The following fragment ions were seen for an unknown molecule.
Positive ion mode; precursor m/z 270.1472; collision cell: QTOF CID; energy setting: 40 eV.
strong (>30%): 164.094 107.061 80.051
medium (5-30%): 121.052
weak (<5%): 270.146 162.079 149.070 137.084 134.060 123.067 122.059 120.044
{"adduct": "[M+H]+", "neutral_mass": "269.1389", "precursor_ion": "C13H16N7+", "fragments": "164.094 C7H10N5+; 162.079 C7H8N5+; 149.070 C6H7N5+; 134.060 C6H6N4+; 121.052 C5H5N4+; 120.044 C5H4N4+; 107.061 C6H7N2+", "formula": "C13H15N7", "rdbe": "10", "groups": "aniline nitrogen, imidazole, pyrimidine", "smiles": "Cc1ncc(Cn2cnc3c(N(C)C)ncnc32)cn1", "name": "N,N-dimethyl-9-[(2-methylpyrimidin-5-yl)methyl]-9H-purin-6-amine"}
